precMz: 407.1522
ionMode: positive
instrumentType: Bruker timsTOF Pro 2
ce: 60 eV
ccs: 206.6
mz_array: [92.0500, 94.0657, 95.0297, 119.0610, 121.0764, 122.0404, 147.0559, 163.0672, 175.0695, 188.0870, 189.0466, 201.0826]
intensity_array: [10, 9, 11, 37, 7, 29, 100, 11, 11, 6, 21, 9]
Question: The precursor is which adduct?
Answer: [M+H]+
Question: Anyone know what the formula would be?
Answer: C22H19FN4O3
Question: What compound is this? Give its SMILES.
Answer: O=C1Cc2cc(NC(=O)C3CCOC3c3cnn(-c4ccccc4F)c3)ccc2N1
